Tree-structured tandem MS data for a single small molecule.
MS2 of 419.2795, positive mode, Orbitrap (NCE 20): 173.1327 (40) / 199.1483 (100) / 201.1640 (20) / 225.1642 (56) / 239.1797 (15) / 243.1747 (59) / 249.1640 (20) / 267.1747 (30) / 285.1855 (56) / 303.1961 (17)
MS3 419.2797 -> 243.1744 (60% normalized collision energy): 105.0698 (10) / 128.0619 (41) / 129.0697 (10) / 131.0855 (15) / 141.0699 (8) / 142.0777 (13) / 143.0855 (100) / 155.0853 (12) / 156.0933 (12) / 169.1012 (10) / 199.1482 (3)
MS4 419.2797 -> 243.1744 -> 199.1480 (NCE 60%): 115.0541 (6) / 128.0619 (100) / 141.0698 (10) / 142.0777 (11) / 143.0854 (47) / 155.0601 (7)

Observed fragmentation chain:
C25H39O5+ -(C8H16O4)-> C17H23O+ -(C2H4O)-> C15H19+
Ionization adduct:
[M+H]+
Composition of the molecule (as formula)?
C25H38O5
What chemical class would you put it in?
Lactones
Best-matching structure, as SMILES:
CCC(C)(C)C(=O)OC1CC(C)C=C2C=CC(C)C(CCC3CC(O)CC(=O)O3)C21
Chemical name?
simvastatin
